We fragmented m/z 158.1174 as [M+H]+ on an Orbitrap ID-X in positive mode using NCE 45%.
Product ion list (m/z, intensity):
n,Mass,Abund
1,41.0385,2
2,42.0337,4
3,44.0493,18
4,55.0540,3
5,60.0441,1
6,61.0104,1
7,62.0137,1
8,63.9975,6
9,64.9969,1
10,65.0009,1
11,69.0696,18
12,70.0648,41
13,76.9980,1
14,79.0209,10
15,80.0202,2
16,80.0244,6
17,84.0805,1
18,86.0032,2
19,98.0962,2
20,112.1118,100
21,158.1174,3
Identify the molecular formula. C8H15NO2. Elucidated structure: CC1CCN(CC(=O)O)CC1.
